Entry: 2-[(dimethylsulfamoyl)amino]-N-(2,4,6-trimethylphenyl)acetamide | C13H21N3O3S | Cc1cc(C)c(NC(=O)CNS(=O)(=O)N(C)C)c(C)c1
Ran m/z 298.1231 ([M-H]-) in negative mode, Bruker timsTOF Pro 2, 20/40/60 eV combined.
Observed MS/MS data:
63.963; 0.09 "O2S-" | 64.971; 0.29 "HO2S-" | 91.981; 0.25 "CH2NO2S-"
253.066; 1.00 "C11H13N2O3S-" | 298.123; 0.06 "C13H20N3O3S-"
Ion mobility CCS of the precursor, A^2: 173.6
